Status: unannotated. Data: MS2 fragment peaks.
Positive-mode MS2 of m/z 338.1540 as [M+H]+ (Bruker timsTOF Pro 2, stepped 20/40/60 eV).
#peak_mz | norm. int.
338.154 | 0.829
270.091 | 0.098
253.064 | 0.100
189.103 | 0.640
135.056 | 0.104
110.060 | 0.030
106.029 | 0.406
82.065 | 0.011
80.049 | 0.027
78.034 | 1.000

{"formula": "C16H23N3O3S", "name": "N-cyclopentyl-1-(pyridine-2-carbonyl)piperidine-3-sulfonamide", "smiles": "O=S(=O)(NC1CCCC1)C1CCCN(C(=O)c2ccccn2)C1"}
